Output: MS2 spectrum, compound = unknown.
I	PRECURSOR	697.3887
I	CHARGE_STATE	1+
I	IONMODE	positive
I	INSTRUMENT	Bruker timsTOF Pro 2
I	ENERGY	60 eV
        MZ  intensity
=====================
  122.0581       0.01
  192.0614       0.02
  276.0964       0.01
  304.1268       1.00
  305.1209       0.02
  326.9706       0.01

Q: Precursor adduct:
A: [2M+Na]+
Q: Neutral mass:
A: 337.2002
Q: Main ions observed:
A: 304.1268 C13H19N3NaO4+
Q: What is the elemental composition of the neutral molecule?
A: C17H27N3O4
Q: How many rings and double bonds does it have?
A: 6
Q: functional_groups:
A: ester; amide
Q: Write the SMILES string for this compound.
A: CC(=O)NC(C)(C)c1noc(C2(CC(=O)OC(C)(C)C)CCC2)n1
Q: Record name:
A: tert-butyl 2-{1-[3-(2-acetamidopropan-2-yl)-1,2,4-oxadiazol-5-yl]cyclobutyl}acetate
